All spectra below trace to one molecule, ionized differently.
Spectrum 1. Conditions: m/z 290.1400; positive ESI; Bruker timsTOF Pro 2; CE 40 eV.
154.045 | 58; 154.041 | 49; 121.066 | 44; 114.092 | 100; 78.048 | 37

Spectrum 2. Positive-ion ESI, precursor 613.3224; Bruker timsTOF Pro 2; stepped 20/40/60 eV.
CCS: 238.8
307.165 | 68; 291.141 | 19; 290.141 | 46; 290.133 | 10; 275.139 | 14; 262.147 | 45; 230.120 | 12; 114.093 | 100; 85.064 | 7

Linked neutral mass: 306.1593 from 290.1400 as [M+H-NH3]+, 306.1576 from 613.3224 as [2M+H]+
Formula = C16H22N2O4
Fragments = from the [2M+H]+ precursor, 307.165 C16H23N2O4+, 290.141 C16H20NO4+, 275.139 C15H19N2O3+, 114.093 C6H12NO+, 85.064 C5H9O+
Smiles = COCC1(C(N)=O)CCCN1C(=O)Cc1cccc(OC)c1
